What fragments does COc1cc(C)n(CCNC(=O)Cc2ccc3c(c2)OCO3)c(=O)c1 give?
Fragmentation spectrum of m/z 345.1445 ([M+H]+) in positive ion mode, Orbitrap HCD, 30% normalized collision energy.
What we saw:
135.044 (0.066) <C8H7O2+>; 140.071 (0.115) <C7H10NO2+>; 166.086 (0.213) <C9H12NO2+>; 183.113 (0.040) <C9H15N2O2+>; 206.081 (1.000) <C11H12NO3+>
